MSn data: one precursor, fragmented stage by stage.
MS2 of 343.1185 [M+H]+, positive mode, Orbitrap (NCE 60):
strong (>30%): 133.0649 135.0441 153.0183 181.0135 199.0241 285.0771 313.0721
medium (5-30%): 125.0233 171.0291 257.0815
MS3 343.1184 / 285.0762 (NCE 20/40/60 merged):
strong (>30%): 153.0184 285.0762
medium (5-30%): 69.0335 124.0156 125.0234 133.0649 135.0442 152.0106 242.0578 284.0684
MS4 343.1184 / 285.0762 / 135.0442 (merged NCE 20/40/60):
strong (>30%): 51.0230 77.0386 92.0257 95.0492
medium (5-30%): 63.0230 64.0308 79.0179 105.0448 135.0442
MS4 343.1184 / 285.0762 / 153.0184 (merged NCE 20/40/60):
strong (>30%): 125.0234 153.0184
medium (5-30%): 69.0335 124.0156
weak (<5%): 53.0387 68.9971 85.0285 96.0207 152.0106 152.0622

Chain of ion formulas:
C19H19O6+, minus C3H6O gives C16H13O5+
Q: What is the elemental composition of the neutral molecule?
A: C19H18O6
Q: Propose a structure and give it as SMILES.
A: COc1ccc(-c2cc(=O)c3c(OC)cc(OC)c(OC)c3o2)cc1
Q: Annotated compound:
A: 6-Demethoxytangeretin
Q: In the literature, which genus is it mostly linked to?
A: Citrus
